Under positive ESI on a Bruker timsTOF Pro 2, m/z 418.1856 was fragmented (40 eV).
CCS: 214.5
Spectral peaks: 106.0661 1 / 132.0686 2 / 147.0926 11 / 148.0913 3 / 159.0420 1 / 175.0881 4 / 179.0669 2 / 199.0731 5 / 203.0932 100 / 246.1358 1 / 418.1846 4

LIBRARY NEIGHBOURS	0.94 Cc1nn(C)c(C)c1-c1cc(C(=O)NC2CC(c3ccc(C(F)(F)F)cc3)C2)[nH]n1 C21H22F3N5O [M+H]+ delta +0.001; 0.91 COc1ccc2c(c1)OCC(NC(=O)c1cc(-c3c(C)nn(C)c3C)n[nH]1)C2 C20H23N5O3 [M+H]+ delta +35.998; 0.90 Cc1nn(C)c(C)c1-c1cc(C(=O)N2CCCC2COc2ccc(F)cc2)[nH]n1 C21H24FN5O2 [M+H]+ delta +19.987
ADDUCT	[M+H]+
CANDIDATE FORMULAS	C21H22F3N5O (+1.6 ppm), C24H21F2N5 (+4.4 ppm), C15H25ClFN9O2 (-4.9 ppm), C19H30ClFN3O2P (+8.4 ppm), C15H27F4N5O2S (-9.2 ppm); 113 CHNOPSFCl formulas within 10 ppm
FORMULA	C21H22F3N5O
FRAGMENTS	203.0932 C10H11N4O+; 199.0731 C11H10F3+
RDBE	12
SMILES	Cc1nn(C)c(C)c1-c1cc(C(=O)NC2CC(c3cccc(C(F)(F)F)c3)C2)[nH]n1
NAME	1',3',5'-trimethyl-N-[(1r,3r)-3-[3-(trifluoromethyl)phenyl]cyclobutyl]-1H,1'H-[3,4'-bipyrazole]-5-carboxamide
